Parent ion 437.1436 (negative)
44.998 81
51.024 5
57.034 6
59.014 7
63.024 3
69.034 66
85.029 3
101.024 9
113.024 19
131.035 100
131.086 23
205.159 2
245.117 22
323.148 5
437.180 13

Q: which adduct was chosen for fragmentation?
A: [M+HCOO]-
Q: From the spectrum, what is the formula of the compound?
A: C20H24O8
Q: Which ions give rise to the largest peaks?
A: 131.086 C10H11-, 69.034 C4H5O-, 44.998 CHO2-
Q: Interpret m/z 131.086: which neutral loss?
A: C11H14O10
Q: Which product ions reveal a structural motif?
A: 59.014 = acetate or sugar cross-ring ion
Q: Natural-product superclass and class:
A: Terpenoids > Sesquiterpenoids > Elemane sesquiterpenoids
Q: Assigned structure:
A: C=CC12COC(=O)C(=C)C1C(O)C(C(=C)C(=O)OC)C(OC(=O)C(=C)CO)C2
Q: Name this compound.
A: Vernodalol
Q: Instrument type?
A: Orbitrap ID-X, MSn scans merged into one pseudo-MS2
Q: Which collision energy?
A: stepped or merged NCE 15/20/40/60
